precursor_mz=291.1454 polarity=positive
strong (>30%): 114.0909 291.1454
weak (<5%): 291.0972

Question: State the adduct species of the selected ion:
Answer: [M+H]+
Question: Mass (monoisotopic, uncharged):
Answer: 290.1379
Question: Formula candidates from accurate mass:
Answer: C14H18N4O3 (+0.8 ppm), C11H19FN4O4 (-3.1 ppm), C10H22F3N2O2P (+3.5 ppm), C9H19ClN8O (+3.8 ppm); 10 CHNOPSFCl formulas within 5 ppm
Question: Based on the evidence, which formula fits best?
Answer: C14H18N4O3
Question: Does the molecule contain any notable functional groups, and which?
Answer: amide; alcohol; tertiary amine; benzene ring; pyrrolidine; imidazole
Question: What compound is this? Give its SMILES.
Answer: O=C(CN1CCCC1CO)Nc1ccc2[nH]c(=O)[nH]c2c1
Question: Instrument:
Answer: Orbitrap ID-X
Question: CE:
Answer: 20% (normalized)
